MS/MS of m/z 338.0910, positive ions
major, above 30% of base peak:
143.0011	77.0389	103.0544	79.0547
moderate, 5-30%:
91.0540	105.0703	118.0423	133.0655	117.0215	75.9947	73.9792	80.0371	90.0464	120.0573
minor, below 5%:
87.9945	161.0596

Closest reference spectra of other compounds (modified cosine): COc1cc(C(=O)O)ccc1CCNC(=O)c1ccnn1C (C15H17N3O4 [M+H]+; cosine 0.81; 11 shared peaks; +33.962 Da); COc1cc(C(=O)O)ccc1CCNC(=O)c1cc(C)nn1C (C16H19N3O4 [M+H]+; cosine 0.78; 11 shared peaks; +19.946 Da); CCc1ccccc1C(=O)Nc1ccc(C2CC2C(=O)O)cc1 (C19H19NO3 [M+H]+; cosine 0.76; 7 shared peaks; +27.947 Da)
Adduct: [M+H]+
Determine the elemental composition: C15H16ClN3O4
Which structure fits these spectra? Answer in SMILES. COc1cc(C(=O)O)ccc1CCNC(=O)c1c(Cl)cnn1C
Instrument: Bruker timsTOF Pro 2
Collision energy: 60 eV
Collision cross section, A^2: 169.6
